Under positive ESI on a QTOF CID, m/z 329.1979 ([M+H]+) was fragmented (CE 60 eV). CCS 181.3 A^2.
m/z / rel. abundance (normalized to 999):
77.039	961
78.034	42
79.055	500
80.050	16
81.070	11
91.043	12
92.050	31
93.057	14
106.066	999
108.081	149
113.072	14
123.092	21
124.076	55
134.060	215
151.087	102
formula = C18H24N4O2
smiles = CCc1nnc(CC2CCC(NC(=O)c3c(C)cncc3C)C2)o1
